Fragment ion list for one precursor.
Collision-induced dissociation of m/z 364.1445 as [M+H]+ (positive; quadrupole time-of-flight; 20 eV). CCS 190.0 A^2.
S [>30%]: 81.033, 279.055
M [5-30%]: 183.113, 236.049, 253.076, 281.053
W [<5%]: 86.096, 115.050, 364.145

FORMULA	C16H21N5O3S
NAME	1-cyclopentyl-3-[2-({4-[(furan-2-yl)methyl]-4H-1,2,4-triazol-3-yl}sulfanyl)propanoyl]urea
SMILES	CC(Sc1nncn1Cc1ccco1)C(=O)NC(=O)NC1CCCC1
